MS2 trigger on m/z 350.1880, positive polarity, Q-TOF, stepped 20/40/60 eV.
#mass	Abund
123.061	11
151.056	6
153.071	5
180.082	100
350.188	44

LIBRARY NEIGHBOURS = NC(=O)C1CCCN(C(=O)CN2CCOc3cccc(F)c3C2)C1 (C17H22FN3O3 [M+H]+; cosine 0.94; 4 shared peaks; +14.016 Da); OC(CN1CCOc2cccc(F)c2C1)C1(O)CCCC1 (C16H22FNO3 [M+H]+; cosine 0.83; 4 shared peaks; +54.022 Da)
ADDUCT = [M+H]+
FORMULA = C18H24FN3O3
NAME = N-{1-[2-(6-fluoro-2,3,4,5-tetrahydro-1,4-benzoxazepin-4-yl)acetyl]piperidin-3-yl}acetamide
SMILES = CC(=O)NC1CCCN(C(=O)CN2CCOc3cccc(F)c3C2)C1
